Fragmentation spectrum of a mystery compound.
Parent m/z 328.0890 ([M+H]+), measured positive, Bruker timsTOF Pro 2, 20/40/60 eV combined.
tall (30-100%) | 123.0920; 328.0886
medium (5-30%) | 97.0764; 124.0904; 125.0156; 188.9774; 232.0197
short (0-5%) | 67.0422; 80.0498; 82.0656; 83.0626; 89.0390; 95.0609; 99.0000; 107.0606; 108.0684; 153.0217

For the [M+H]+ case the neutral comes to 328.0890 - 1.0073 = 327.0817 Da.
Searched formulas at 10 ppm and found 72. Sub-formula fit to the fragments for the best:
C9H15F2N5O4S +1.4 ppm, 99%
C12H17N5O2S2 -2.0 ppm, 99%
C14H18ClN3O2S +2.7 ppm, 99%
Fragment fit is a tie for C14H18ClN3O2S and C12H17N5O2S2. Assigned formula C14H18ClN3O2S (+2.7 ppm, RDBE 7).
Taking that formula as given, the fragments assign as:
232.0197 C9H11ClNO2S+, loss of C5H8N2
188.9774 C7H6ClO2S+, loss of C7H13N3
125.0156 C7H6Cl+, loss of C7H13N3O2S; chlorobenzyl
123.0920 C7H11N2+, loss of C7H8ClNO2S
97.0764 C5H9N2+, loss of C9H10ClNO2S
89.0390 C7H5+, loss of C7H14ClN3O2S
80.0498 C5H6N+, loss of C9H13ClN2O2S
The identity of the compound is Cc1ccc(S(=O)(=O)NC(C)c2cn(C)nc2C)cc1Cl, formula C14H18ClN3O2S.
